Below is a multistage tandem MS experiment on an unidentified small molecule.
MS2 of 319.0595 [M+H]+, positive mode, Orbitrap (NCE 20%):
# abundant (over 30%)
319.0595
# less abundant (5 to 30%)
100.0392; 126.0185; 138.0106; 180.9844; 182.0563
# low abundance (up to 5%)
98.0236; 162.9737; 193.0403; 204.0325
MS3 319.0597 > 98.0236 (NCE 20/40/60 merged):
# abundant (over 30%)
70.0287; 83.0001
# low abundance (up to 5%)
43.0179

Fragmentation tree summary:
C14H12ClN4O3+ -(C10H8ClN3O)-> C4H4NO2+
formula: C14H11ClN4O3
smiles: c1cccc(Cl)c1-n1cc(NC(=O)c2cc(OC)no2)cn1
